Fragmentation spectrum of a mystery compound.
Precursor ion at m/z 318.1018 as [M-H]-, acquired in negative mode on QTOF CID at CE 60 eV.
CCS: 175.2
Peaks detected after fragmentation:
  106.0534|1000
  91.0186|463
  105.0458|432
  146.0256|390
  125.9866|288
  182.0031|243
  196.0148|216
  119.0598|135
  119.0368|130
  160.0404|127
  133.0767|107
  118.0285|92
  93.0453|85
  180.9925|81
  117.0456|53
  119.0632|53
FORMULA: C16H18ClN3O2
SMILES: COc1cc(C(=O)N2CCCCC2c2cn[nH]c2)ccc1Cl
